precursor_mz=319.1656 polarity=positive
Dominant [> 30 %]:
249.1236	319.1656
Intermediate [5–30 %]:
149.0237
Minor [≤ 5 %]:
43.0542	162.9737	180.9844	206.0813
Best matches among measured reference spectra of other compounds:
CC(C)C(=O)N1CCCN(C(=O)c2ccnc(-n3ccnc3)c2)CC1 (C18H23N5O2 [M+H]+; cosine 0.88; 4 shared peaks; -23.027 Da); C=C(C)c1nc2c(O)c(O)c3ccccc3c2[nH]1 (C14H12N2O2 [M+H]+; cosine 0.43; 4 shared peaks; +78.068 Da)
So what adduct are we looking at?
[M+H]+
Neutral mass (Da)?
318.1580
What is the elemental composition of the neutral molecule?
C17H22N2O4
Major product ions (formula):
249.1236 C13H17N2O3+, 206.0813 C11H12NO3+, 149.0237 C8H5O3+
Structure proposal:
CC(C)C(=O)N1CCCN(C(=O)c2cccc(C(=O)O)c2)CC1
Instrument:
Orbitrap ID-X
Energy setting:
NCE 20%
